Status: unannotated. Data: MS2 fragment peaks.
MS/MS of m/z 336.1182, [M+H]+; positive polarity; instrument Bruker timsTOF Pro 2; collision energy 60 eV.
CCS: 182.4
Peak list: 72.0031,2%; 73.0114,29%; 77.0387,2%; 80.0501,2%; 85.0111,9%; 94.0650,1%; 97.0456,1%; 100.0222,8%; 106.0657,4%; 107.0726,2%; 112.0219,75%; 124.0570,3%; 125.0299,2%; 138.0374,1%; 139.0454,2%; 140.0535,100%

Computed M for [M+H]+: 336.1182 - 1.0073 = 335.1109
Of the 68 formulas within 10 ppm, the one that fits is C16H18FN3O2S (+1.6 ppm, RDBE 9).
Assign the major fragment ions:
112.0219 C5H6NS+, loss of C11H13FN2O2
106.0657 C7H8N+, loss of C9H11FN2O2S
Correct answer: c1cc(NC(=O)C(=O)NC(CC)c2ncc(C)s2)c(F)cc1C with formula C16H18FN3O2S
